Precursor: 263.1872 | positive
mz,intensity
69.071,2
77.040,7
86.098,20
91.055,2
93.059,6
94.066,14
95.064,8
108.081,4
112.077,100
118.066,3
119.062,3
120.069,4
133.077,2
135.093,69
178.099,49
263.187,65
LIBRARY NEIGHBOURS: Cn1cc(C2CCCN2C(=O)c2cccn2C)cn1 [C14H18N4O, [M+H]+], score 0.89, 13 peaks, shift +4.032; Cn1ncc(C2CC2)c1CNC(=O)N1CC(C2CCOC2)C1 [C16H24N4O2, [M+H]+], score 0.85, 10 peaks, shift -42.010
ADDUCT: [M+H]+
NEUTRAL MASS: 262.1794
FORMULA: C14H22N4O
FRAGMENTS: 178.099 C9H12N3O+; 135.093 C8H11N2+; 112.077 C6H10NO+
GROUPS: urea; piperidine; pyrazole
SMILES: Cc1n[nH]c2c1CC(NC(=O)N1CCCCC1)CC2
NAME: N-(3-methyl-4,5,6,7-tetrahydro-1H-indazol-5-yl)piperidine-1-carboxamide
INSTRUMENT: Bruker timsTOF Pro 2
COLLISION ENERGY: stepped 20/40/60 eV
CCS: 168.2
